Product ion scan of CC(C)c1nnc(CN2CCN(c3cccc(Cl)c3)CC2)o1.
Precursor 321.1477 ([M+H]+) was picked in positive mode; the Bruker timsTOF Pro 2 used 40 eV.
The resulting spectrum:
**tall [over 30%]** 166.0426 / 209.0848 / 70.0657 / 194.0615
**medium [5 to 30%]** 138.0113
**short [up to 5%]** 174.1154 / 111.0007 / 181.0544
